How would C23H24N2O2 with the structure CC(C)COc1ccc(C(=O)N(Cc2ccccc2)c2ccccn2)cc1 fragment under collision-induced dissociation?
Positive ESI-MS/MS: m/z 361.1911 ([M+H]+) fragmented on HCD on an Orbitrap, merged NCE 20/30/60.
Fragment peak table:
#m/z  int
361.1910  222
266.1536  55
253.1335  71
197.0703  24
177.0910  400
121.0393  369
121.0280  1000
111.0437  25
96.0439  97
91.0539  573
65.0382  31
57.0695  30
